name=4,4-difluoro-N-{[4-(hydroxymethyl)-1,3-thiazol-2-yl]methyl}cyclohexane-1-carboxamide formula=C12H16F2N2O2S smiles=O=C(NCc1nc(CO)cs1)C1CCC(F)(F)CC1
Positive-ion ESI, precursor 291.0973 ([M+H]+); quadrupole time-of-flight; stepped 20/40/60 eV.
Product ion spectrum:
291.098:56 (C12H17F2N2O2S+)
275.082:5
273.087:92 (C12H15F2N2OS+)
271.092:19 (C12H16FN2O2S+)
253.080:10 (C12H14FN2OS+)
224.054:4 (C11H11FNOS+)
156.082:3 (C8H11FNO+)
147.062:3 (C7H9F2O+)
147.040:8
145.044:11
130.013:6
128.017:37 (C5H6NOS+)
127.033:18 (C5H7N2S+)
119.067:25 (C6H9F2+)
99.061:100 (C6H8F+)
98.006:31 (C4H4NS+)
85.970:6
79.055:38 (C6H7+)
77.039:17 (C6H5+)
70.995:5
